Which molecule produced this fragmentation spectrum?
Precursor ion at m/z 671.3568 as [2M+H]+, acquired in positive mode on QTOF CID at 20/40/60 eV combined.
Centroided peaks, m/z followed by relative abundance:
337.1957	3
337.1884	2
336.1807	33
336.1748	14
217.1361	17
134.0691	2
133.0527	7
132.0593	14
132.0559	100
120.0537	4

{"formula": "C19H21N5O", "smiles": "Cc1ccc(C(=O)N2CCN(Cc3cnc4cnccn34)CC2)cc1"}
